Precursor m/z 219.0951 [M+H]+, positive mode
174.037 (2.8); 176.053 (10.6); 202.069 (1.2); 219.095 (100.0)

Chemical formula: C12H14N2S
Fragment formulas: 176.053 C10H10NS+
Candidate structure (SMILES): c1cc(N2CCNCC2)c2ccsc2c1
MS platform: Orbitrap ID-X
Energy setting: NCE 20
